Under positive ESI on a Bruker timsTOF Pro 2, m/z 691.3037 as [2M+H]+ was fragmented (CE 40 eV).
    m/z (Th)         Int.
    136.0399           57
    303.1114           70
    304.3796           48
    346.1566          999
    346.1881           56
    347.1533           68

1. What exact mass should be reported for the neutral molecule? 345.1489
2. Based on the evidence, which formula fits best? C18H20FN3O3
3. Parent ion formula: C36H41F2N6O6+
4. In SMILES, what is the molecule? COc1ccc(F)c(N2CCN(C(=O)c3cc(C)nc(O)c3)CC2)c1
5. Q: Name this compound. 4-[4-(2-fluoro-5-methoxyphenyl)piperazine-1-carbonyl]-6-methylpyridin-2-ol
